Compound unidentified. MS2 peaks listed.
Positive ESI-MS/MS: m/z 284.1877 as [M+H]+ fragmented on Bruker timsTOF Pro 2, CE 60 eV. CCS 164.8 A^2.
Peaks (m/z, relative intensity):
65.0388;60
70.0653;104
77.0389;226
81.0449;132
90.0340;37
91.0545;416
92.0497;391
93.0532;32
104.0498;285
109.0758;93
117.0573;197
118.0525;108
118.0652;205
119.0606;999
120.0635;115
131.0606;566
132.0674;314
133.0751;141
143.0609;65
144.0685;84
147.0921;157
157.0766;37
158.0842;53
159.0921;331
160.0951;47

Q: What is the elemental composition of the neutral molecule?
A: C16H21N5
Q: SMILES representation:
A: CCn1c(CNC(C)Cn2cccn2)nc2ccccc21
Q: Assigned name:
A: [(1-ethyl-1H-1,3-benzodiazol-2-yl)methyl][1-(1H-pyrazol-1-yl)propan-2-yl]amine
